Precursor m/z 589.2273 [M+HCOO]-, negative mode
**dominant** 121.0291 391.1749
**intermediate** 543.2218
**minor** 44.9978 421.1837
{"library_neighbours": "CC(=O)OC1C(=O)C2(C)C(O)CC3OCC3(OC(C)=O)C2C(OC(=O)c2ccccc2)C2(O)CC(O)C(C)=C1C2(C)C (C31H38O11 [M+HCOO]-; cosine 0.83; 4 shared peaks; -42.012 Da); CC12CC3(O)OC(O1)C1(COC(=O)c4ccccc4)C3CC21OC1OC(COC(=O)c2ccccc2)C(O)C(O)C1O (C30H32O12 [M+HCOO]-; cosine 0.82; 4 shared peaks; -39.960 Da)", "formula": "C29H36O10", "fragments": "543.2218 C29H35O10-; 391.1749 C21H27O7-; 121.0291 C7H5O2-", "smiles": "CC(=O)OC12COC1CC(O)C1(C)C(=O)C(O)C3=C(C)C(O)CC(O)(C(OC(=O)c4ccccc4)C21)C3(C)C", "name": "10-Deacetylbaccatin III", "main_genus": "Taxus", "instrument": "Orbitrap ID-X", "collision_energy": "stepped or merged NCE 15/20/60"}
